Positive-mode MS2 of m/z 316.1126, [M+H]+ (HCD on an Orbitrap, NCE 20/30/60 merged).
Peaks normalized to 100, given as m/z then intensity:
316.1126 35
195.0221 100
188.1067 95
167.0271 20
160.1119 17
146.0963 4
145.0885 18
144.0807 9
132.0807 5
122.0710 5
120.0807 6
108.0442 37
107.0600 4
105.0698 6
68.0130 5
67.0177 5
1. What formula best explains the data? C16H17N3O2S
2. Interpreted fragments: 195.0221 C8H7N2O2S+; 188.1067 C12H14NO+; 167.0271 C7H7N2OS+
3. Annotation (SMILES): Cc1cccc(C)c1NC(=O)CC1CSc2nccc(=O)n21
